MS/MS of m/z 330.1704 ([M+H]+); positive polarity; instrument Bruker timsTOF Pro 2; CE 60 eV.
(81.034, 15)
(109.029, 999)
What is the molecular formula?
C19H23NO4
Number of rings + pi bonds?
9
Functional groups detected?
amide; benzene ring; piperidine; furan
Suggested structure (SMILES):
CCOc1ccccc1OC1CCN(C(=O)c2ccoc2C)CC1
